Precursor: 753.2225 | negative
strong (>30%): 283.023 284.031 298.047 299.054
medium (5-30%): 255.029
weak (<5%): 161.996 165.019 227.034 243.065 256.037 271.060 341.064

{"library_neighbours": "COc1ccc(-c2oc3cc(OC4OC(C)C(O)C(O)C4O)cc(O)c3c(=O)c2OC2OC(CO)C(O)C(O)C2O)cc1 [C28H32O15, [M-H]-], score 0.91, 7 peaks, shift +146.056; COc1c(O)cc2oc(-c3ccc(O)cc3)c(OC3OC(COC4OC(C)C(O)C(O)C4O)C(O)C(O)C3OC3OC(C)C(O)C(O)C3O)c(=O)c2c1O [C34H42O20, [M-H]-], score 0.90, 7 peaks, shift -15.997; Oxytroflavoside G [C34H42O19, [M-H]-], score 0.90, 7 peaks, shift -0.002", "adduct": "[M-H]-", "formula": "C34H42O19", "class": "Flavonoids / Flavonoid glycosides", "name": "Catharticin", "smiles": "COc1cc(O)c2c(=O)c(OC3OC(COC4OC(C)C(O)C(OC5OC(C)C(O)C(O)C5O)C4O)C(O)C(O)C3O)c(-c3ccc(O)cc3)oc2c1", "instrument": "Orbitrap ID-X", "collision_energy": "NCE 45"}
